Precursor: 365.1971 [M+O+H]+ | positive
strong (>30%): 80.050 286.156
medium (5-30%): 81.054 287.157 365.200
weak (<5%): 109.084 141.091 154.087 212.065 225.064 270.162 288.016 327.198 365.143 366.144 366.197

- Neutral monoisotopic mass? 348.1950
- Which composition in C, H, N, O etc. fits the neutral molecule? C21H24N4O
- Substance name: 5-[(3aS,6aS)-2-[(1H-pyrrol-3-yl)methyl]-octahydrocyclopenta[c]pyrrol-3a-yl]-3-benzyl-1,2,4-oxadiazole
- Deduced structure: c1ccc(Cc2noc(C34CCCC3CN(Cc3cc[nH]c3)C4)n2)cc1
- MS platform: Bruker timsTOF Pro 2
- Which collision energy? 20 eV
- Collision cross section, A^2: 187.7
